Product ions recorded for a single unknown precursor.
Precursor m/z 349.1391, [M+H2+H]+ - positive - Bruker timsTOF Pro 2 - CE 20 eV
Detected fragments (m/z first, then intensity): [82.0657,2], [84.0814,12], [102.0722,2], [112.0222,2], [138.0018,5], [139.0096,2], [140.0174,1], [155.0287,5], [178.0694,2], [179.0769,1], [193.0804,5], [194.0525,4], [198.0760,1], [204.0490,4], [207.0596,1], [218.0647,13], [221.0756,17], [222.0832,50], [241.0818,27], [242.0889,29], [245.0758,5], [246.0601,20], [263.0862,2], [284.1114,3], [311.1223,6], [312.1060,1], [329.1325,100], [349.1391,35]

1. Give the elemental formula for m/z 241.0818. C8H15F2N2O2S+
2. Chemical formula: C12H21F3N2O4S
3. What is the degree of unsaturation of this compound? 2
4. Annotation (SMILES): CC(C)C(O)C(=O)N1CC(C(F)(F)F)C(S(=O)(=O)N(C)C)C1
5. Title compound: (3RS,4RS)-1-[(2R)-2-hydroxy-3-methylbutanoyl]-N,N-dimethyl-4-(trifluoromethyl)pyrrolidine-3-sulfonamide
